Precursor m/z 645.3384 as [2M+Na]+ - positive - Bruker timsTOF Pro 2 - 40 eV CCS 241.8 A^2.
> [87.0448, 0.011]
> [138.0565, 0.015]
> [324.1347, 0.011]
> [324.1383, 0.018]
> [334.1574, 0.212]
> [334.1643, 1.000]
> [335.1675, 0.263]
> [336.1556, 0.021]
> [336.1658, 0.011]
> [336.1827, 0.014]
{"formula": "C17H21N5O", "rdbe": "10"}
